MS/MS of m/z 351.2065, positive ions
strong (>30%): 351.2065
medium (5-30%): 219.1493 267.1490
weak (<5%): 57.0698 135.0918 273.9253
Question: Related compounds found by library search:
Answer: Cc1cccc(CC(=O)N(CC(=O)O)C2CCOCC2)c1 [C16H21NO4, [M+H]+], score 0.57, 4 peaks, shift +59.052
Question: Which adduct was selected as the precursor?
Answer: [M+H]+
Question: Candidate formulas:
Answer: C22H26N2O2 (-0.6 ppm), C13H28FN6O2P (-0.9 ppm), C19H30ClF3 (+1.2 ppm), C14H28ClFN6O (-1.4 ppm), C19H27FN2O3 (-3.8 ppm); 15 CHNOPSFCl formulas within 5 ppm
Question: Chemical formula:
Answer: C22H26N2O2
Question: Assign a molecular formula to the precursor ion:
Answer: C22H27N2O2+
Question: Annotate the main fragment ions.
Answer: 267.1490 C17H19N2O+; 219.1493 C13H19N2O+; 57.0698 C4H9+
Question: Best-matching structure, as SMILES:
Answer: Cc1cccc(CC(=O)Nc2ccc3c(c2)N(C(=O)C(C)(C)C)CC3)c1
Question: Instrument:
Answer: Orbitrap ID-X
Question: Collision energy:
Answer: NCE 20%
